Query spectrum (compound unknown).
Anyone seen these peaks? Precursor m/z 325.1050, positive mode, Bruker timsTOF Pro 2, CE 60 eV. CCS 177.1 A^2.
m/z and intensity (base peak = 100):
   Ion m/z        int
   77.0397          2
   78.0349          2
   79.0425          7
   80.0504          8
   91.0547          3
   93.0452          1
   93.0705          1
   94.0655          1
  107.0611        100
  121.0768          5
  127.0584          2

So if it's [M+H]+, the molecule itself is 325.1050 - 1.0073 = 324.0977 Da.
formula_candidates=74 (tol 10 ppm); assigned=C15H20N2O2S2; error=+3.4 ppm; rdbe=7
Fragment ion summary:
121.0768 C7H9N2+, loss of C8H12O2S2
107.0611 C6H7N2+, loss of C9H14O2S2
80.0504 C5H6N+, loss of C10H15NO2S2
79.0425 C5H5N+, loss of C10H16NO2S2
Observed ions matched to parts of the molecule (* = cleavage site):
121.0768 *N(CC)c1ccncc1
107.0611 *CN(*)c1ccncc1
80.0504 *c1ccncc1
79.0425 *c1ccncc1
The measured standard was 5-tert-butyl-N-ethyl-N-(pyridin-4-yl)thiophene-2-sulfonamide (C15H20N2O2S2), SMILES CCN(c1ccncc1)S(=O)(=O)c1ccc(C(C)(C)C)s1.
